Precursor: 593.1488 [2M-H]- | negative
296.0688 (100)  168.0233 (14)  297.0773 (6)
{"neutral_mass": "297.0768", "formula": "C14H16ClNO4", "smiles": "Clc1c(C)cccc1C(=O)N1CCC(O)(C(=O)O)CC1", "name": "1-(2-chloro-3-methylbenzoyl)-4-hydroxypiperidine-4-carboxylic acid", "instrument": "Bruker timsTOF Pro 2", "collision_energy": "20/40/60 eV combined"}
